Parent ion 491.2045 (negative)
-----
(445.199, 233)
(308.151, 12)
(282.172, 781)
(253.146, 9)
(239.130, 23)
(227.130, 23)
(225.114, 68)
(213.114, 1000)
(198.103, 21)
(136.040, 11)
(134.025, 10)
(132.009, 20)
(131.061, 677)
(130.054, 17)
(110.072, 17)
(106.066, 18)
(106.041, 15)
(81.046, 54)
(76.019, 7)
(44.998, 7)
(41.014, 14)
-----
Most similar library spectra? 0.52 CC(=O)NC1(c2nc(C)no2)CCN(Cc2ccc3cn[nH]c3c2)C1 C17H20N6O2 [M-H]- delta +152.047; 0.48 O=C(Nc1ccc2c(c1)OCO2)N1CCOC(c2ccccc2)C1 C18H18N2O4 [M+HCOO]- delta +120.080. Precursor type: [M+HCOO]-. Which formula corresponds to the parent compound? C24H26N6O3. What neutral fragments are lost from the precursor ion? CH2O2 (formic acid from the adduct) to 445.199. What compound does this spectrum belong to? N-(2H-1,3-BENZODIOXOL-5-YL)-4-{6-METHYL-2-[(4-METHYLPHENYL)AMINO]PYRIMIDIN-4-YL}PIPERAZINE-1-CARBOXAMIDE. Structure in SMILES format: Cc1ccc(Nc2nc(C)cc(N3CCN(C(=O)Nc4ccc5c(c4)OCO5)CC3)n2)cc1. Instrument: Orbitrap ID-X, MSn scans merged into one pseudo-MS2. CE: merged NCE 15/20/40/60.
